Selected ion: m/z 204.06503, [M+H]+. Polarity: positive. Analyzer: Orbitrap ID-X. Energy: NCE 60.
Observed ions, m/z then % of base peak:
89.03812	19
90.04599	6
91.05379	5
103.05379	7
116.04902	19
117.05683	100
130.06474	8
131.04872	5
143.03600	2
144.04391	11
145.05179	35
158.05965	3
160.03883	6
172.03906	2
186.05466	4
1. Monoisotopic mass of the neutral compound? 203.0582
2. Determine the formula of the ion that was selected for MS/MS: C11H10NO3+
3. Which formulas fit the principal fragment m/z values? 145.05179 C9H7NO+; 117.05683 C8H7N+; 116.04902 C8H6N+
4. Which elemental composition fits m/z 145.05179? C9H7NO+
5. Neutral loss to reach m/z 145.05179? C2H3O2
6. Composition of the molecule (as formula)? C11H9NO3
7. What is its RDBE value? 8
8. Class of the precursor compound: Organoheterocyclic compounds > Isoquinolines and derivatives
9. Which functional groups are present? carboxylic acid, benzene ring, pyridine
10. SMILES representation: Cn1cc(C(=O)O)c2ccccc2c1=O
